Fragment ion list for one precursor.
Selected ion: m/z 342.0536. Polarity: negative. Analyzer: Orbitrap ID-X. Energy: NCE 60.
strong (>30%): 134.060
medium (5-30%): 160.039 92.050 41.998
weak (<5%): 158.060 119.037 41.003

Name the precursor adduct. [M-H]-
State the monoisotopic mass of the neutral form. 343.0611
Give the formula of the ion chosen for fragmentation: C18H13ClNO4-
Fragment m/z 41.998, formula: CNO-
Indicative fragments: 41.998 = cyanate
Which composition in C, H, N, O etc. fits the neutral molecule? C18H14ClNO4
RDBE: 12
SMILES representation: CC(=O)c1ccc(NC(=O)C2Cc3ccc(Cl)cc3C(=O)O2)cc1
